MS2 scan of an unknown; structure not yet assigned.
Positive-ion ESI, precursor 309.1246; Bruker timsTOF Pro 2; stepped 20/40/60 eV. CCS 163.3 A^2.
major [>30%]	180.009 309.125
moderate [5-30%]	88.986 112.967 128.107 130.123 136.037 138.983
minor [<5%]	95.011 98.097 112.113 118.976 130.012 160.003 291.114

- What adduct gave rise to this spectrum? [M+H]+
- Mass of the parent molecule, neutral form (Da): 308.1170
- Formula, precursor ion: C13H20F3N2OS+
- Formula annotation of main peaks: 180.009 C6H5F3NS+; 130.123 C7H16NO+; 128.107 C7H14NO+
- Product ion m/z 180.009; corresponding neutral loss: C7H15NO
- Which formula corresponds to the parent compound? C13H19F3N2OS
- how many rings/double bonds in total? 4
- What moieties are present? alcohol; tertiary amine; piperidine; thiazole; trifluoromethyl
- Structure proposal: Cc1nc(C(F)(F)F)c(CN2CCCC(C)C2CO)s1
